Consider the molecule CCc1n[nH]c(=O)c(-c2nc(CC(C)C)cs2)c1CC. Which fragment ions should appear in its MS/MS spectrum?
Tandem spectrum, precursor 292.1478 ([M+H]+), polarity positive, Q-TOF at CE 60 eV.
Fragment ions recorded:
Ion m/z | int
--- | ---
70.996 | 6.9
77.039 | 4.8
79.055 | 5.5
136.022 | 7.0
137.030 | 6.4
144.082 | 6.3
148.023 | 5.3
149.030 | 21.5
150.038 | 25.1
162.067 | 21.3
163.039 | 9.5
163.075 | 22.0
164.083 | 19.8
176.052 | 10.0
177.059 | 7.1
178.099 | 100.0
192.085 | 11.1
205.081 | 11.3
276.118 | 7.3
Collision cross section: 167.6
